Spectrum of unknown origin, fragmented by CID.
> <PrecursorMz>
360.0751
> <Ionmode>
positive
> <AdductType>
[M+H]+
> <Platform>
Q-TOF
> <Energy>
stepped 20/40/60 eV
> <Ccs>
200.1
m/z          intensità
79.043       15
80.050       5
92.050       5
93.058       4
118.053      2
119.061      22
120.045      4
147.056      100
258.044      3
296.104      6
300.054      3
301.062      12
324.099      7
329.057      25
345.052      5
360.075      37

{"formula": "C17H14ClN3O4", "smiles": "COc1cc(OC)c(NC(=O)c2cc(-c3ccncc3)on2)cc1Cl"}
